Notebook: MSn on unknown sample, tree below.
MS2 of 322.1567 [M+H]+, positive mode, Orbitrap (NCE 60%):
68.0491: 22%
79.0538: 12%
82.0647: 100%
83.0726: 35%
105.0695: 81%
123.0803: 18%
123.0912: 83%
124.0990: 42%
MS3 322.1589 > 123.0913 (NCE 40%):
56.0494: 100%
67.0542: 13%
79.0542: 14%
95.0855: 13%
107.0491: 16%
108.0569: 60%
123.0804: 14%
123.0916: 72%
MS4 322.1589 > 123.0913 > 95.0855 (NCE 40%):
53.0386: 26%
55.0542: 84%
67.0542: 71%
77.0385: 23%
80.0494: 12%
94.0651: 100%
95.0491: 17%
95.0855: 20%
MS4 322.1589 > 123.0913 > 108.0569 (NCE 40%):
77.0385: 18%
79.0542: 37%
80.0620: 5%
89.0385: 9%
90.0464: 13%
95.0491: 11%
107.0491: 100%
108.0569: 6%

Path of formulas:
C16H24N3O2S+ -(C9H13NO2S)-> C7H11N2+ -(N2)-> C7H11+
1. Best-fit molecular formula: C16H23N3O2S
2. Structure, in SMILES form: CN(Cc1c(C)nn(C)c1C)S(=O)(=O)c1cc(C)ccc1C
3. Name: N,2,5-trimethyl-N-[(1,3,5-trimethyl-1H-pyrazol-4-yl)methyl]benzenesulfonamide
